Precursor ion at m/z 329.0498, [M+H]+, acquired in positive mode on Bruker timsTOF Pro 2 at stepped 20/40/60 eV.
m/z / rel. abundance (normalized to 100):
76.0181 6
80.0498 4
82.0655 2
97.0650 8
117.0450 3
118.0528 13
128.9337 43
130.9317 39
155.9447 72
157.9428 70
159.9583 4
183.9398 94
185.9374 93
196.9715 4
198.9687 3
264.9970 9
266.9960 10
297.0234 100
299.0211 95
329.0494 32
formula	C13H17BrN2O3
smiles	COCC1CC(OC)CN1C(=O)c1ccncc1Br
